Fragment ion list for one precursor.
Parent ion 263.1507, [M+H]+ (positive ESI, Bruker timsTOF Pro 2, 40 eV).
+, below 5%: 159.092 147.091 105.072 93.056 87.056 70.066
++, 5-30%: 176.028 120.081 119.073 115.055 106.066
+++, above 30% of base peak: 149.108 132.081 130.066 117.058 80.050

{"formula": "C13H18N4O2", "name": "{1-oxo-1-[2-(pyridin-3-yl)pyrrolidin-1-yl]propan-2-yl}urea", "smiles": "CC(NC(N)=O)C(=O)N1CCCC1c1cccnc1"}
